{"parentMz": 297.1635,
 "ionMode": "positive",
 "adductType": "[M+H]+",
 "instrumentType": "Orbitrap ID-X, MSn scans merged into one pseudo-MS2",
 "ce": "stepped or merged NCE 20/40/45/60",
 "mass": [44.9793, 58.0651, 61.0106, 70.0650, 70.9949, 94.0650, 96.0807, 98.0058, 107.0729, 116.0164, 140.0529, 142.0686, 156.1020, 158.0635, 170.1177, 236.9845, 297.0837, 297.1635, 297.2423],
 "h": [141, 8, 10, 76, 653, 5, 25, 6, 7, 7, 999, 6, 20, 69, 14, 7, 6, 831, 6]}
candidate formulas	C15H21F5 (-0.4 ppm), C15H24N2O2S (+1.3 ppm), C12H25FN2O3S (-2.6 ppm), C13H26FO4P (+3.2 ppm), C14H29ClO2S (-4.9 ppm); 14 CHNOPSFCl formulas within 5 ppm
formula	C15H24N2O2S
rdbe	5
smiles	CC(C)c1nc(CN2CCCC(CCC(=O)O)C2)cs1
